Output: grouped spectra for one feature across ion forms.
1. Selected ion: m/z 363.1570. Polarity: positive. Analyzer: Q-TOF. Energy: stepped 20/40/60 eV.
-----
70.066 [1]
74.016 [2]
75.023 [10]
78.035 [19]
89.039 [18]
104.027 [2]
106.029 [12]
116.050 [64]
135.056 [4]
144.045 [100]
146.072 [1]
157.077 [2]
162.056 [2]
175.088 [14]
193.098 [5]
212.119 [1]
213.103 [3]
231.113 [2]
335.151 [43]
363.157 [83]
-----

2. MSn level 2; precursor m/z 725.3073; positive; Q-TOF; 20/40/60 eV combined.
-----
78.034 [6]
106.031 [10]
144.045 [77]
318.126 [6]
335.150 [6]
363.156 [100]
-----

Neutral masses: 362.1497 from 363.1570 as [M+H]+; 362.1500 from 725.3073 as [2M+H]+.
FORMULA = C19H18N6O2
FRAGMENTS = from the [M+H]+ precursor, 175.088 C10H11N2O+, 144.045 C9H6NO+, 116.050 C8H6N+, 89.039 C7H5+, 78.035 C5H4N+
SMILES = O=C(NC1CCN(C(=O)c2ccccn2)C1)c1cccc(-n2ccnn2)c1
NAME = N-[1-(pyridine-2-carbonyl)pyrrolidin-3-yl]-3-(1H-1,2,3-triazol-1-yl)benzamide
